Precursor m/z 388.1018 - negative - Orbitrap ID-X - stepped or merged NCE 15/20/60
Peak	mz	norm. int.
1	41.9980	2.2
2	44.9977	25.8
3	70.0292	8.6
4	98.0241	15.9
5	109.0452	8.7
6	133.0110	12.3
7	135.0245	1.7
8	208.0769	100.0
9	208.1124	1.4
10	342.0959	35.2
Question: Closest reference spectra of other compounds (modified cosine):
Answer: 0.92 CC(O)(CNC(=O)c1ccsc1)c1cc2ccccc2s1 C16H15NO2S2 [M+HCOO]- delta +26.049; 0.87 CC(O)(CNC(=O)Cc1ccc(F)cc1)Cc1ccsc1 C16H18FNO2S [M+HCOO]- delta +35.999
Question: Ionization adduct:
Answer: [M+HCOO]-
Question: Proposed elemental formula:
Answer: C19H18FNO2S
Question: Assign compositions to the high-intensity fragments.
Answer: 342.0959 C19H17FNO2S-; 109.0452 C7H6F-; 98.0241 C4H4NO2-; 70.0292 C3H4NO-
Question: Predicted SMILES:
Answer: s1c(C(C)(O)CNC(=O)Cc2ccc(F)cc2)cc2ccccc12
